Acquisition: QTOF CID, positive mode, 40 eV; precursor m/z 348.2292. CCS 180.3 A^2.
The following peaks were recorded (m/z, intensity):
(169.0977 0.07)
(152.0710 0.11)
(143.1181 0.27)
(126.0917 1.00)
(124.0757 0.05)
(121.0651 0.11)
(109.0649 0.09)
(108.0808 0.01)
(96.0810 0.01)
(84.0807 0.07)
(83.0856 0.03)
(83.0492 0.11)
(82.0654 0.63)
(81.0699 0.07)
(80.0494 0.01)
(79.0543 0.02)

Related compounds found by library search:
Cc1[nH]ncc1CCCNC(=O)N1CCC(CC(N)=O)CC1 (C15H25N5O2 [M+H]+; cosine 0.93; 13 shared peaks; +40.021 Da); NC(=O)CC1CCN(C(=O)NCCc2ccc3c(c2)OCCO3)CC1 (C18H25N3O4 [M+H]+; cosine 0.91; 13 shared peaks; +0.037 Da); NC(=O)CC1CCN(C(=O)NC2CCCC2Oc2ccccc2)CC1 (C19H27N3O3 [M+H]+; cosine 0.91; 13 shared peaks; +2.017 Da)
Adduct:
[M+H]+
Give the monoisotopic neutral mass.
347.2209
What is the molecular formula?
C19H29N3O3
Fragment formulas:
152.0710 C8H10NO2+; 143.1181 C7H15N2O+; 126.0917 C7H12NO+; 121.0651 C8H9O+; 109.0649 C7H9O+; 84.0807 C5H10N+; 83.0492 C5H7O+; 82.0654 C5H8N+
Index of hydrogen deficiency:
7
Q: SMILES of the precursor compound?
COc1ccc(CCC(C)NC(=O)N2CCC(CC(N)=O)CC2)cc1
